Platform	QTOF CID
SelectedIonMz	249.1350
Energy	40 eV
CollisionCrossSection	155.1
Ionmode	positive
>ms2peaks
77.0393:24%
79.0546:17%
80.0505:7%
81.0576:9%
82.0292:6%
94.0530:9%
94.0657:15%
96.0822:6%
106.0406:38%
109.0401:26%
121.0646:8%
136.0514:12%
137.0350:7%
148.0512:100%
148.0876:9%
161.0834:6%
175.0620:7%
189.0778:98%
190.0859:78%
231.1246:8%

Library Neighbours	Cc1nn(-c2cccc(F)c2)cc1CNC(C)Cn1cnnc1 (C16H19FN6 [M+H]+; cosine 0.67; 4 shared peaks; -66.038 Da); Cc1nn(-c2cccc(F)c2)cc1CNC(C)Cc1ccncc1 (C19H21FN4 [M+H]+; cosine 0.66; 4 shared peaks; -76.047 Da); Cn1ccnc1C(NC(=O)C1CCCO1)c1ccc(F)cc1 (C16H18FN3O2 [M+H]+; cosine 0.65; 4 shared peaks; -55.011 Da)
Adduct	[M+H]+
Formula	C12H16N4O2
Groups	amide; methoxy; primary amine; pyrrolidine; pyrimidine
Smiles	COc1cc(C(=O)N2CC3CCC3(N)C2)ncn1
